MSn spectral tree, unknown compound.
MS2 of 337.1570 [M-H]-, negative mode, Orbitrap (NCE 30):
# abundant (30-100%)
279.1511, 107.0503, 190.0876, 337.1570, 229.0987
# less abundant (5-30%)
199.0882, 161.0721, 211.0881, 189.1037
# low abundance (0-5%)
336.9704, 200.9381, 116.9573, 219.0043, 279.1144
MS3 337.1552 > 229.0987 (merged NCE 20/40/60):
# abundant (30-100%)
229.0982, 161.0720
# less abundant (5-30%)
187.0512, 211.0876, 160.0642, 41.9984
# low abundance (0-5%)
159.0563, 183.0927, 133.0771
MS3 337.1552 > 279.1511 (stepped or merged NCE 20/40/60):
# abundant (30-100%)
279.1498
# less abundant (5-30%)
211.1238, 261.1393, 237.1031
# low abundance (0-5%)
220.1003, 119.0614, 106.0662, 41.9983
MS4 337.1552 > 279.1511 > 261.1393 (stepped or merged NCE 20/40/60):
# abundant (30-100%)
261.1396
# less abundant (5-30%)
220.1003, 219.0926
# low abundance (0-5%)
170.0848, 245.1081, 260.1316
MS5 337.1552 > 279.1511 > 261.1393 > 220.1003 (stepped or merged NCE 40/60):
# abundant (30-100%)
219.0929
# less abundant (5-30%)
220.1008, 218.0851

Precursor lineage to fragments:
C20H21N2O3- -(C7H8O)-> C13H13N2O2-
C20H21N2O3- -(C2H2O2)-> C18H19N2O- -(H2O)-> C18H17N2- -(C3H5)-> C15H12N2-
Which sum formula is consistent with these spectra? C20H22N2O3. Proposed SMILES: c1(NC(=O)COc2cccc(C)c2)cccc(NC(=O)C2CC2)c1C.
